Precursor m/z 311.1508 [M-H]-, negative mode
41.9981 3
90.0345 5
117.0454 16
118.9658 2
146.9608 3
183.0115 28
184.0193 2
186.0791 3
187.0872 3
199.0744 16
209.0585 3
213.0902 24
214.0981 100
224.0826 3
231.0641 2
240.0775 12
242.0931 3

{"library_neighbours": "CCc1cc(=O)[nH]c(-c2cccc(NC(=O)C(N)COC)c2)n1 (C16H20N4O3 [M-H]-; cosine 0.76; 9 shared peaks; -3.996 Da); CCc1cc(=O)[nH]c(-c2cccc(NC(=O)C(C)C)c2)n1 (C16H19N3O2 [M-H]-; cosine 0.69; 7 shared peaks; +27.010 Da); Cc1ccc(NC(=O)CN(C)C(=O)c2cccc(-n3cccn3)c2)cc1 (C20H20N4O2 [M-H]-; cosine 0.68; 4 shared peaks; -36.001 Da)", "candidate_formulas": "C17H20N4O2 (-1.8 ppm), C8H22FN8O2P (-2.1 ppm), C10H17FN10O (+3.2 ppm); 17 CHNOPSFCl formulas within 5 ppm", "formula": "C17H20N4O2", "fragments": "240.0775 C13H10N3O2-, 214.0981 C12H12N3O-, 213.0902 C12H11N3O-, 199.0744 C11H9N3O-, 117.0454 C7H5N2-", "groups": "amide, secondary amine, benzene ring, pyrrolidine, pyrimidine", "smiles": "CCc1cc(=O)nc(-c2cccc(NC(=O)C3CCCN3)c2)[nH]1", "instrument": "Orbitrap ID-X", "collision_energy": "NCE 60"}
